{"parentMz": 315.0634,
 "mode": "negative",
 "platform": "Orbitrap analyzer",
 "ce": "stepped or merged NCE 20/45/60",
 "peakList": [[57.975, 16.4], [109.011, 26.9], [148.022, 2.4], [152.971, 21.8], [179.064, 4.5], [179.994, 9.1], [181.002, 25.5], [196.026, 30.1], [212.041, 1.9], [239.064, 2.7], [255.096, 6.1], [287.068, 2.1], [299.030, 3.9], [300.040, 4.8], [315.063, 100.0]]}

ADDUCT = [M-H]-
FORMULA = C16H16N2OS2
SMILES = CC(C)Cc1csc2[nH]c(=S)n(-c3ccccc3)c(=O)c12
NAME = 5-isobutyl-3-phenyl-2-thioxo-2,3-dihydrothieno[2,3-d]pyrimidin-4(1H)-one
